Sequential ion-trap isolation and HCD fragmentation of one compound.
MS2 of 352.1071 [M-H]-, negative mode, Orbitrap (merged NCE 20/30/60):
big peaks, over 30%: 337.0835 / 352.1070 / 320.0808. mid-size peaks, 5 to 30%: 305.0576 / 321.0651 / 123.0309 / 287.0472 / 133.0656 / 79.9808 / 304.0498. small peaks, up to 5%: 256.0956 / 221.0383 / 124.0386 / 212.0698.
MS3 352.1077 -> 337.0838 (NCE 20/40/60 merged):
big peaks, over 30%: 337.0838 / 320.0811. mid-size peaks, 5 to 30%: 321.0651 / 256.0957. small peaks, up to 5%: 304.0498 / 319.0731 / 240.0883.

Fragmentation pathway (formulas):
C14H18N5O4S- -(CH3)-> C13H15N5O4S-
{"formula": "C14H19N5O4S", "name": "Gefapixant", "smiles": "COc1cc(C(C)C)c(Oc2cnc(N)nc2N)cc1S(N)(=O)=O"}
